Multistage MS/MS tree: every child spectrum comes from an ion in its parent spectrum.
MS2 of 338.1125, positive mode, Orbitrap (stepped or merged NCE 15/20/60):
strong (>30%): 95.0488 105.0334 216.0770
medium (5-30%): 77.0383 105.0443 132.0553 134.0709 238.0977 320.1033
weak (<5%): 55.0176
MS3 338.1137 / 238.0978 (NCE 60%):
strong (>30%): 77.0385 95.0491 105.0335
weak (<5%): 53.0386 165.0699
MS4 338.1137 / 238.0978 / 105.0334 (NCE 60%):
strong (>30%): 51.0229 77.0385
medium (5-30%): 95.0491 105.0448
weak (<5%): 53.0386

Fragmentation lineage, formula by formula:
C18H16N3O4+, minus C4H4O3 gives C14H12N3O+, minus C7H7N3 gives C7H5O+
adduct	[M+H]+
formula	C18H15N3O4
smiles	O=C(O)CCC(=O)Nc1ccc2c(cnn2C(=O)c2ccccc2)c1
